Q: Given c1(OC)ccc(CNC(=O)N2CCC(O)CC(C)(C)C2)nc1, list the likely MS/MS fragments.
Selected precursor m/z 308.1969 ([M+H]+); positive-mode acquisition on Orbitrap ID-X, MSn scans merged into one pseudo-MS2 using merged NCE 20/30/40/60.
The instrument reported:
ions <- data.frame(mz = c(51.023, 52.031, 53.039, 65.039, 78.034, 80.026, 106.029, 122.060, 126.128, 144.138, 165.066, 308.197),
  intensity = c(19.8, 53.1, 8.4, 6.1, 27.5, 18.5, 8.3, 100.0, 11.7, 42.1, 65.6, 11.2),
  ion = c("C4H3+", "C4H4+", "C4H5+", "C5H5+", "C5H4N+", "C5H4O+", "C6H4NO+", "C7H8NO+", "C8H16N+", "C8H18NO+", "C8H9N2O2+", "C16H26N3O3+"))
